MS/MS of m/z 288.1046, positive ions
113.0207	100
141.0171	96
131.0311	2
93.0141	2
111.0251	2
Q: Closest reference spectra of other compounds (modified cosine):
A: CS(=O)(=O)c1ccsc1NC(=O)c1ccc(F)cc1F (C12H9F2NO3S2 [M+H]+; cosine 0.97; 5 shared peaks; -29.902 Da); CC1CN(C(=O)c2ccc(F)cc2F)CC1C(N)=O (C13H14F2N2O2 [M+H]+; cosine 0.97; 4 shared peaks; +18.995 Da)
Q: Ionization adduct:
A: [M+H]+
Q: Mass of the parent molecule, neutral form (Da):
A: 287.0969
Q: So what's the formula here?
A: C13H15F2NO4
Q: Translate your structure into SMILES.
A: Fc1ccc(C(=O)NCC(C)(O)C(=O)OCC)c(F)c1
Q: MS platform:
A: Bruker timsTOF Pro 2
Q: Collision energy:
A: 60 eV
Q: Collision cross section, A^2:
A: 158.5
